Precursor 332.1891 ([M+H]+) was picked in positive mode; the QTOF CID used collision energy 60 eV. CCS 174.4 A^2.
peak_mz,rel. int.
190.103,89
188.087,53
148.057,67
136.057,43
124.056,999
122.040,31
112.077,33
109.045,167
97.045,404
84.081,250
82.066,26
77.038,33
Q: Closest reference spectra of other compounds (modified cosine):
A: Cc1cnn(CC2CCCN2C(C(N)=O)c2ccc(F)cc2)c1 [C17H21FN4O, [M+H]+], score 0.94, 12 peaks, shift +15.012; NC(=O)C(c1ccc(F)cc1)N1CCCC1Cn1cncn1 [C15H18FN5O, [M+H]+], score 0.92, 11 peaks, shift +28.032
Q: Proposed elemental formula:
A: C17H22FN5O
Q: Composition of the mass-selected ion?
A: C17H23FN5O+
Q: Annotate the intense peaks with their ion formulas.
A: 190.103 C12H13FN+; 188.087 C12H11FN+; 148.057 C9H7FN+; 136.057 C8H7FN+; 124.056 C7H7FN+; 109.045 C7H6F+; 97.045 C6H6F+; 84.081 C5H10N+
Q: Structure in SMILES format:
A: Cc1nc(C)n(CC2CCCN2C(C(N)=O)c2ccc(F)cc2)n1
